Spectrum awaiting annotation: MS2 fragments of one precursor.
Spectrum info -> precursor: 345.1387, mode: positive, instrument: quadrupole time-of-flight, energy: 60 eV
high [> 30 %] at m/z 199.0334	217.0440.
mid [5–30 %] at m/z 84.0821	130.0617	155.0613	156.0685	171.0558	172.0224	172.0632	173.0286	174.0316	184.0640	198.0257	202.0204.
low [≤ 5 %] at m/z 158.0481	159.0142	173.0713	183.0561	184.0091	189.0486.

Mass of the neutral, [M+H]+ basis: 345.1387 - 1.0073 = 344.1314 Da
74 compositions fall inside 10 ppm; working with C17H20N4O2S (+2.1 ppm; RDBE 10).
The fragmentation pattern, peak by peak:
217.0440 C11H9N2OS+, loss of C6H12N2O
202.0204 C10H6N2OS+, loss of C7H15N2O
199.0334 C11H7N2S+, loss of C6H14N2O2
198.0257 C11H6N2S+, loss of C6H15N2O2
184.0640 C11H8N2O+, loss of C6H13N2OS
173.0286 C10H7NS+, loss of C7H14N3O2
172.0224 C10H6NS+, loss of C7H15N3O2
Interpreted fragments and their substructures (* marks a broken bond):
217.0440 *C(=O)Nc1cccnc1-c1ccc(C)s1
202.0204 *C(=O)Nc1cccnc1-c1ccc(*)s1
173.0286 *c1cccnc1-c1ccc(C)s1
172.0224 *c1cccnc1-c1ccc(C)s1
The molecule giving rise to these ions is Cc1ccc(-c2ncccc2NC(=O)N2CCCC(C(N)=O)C2)s1 (C17H20N4O2S).
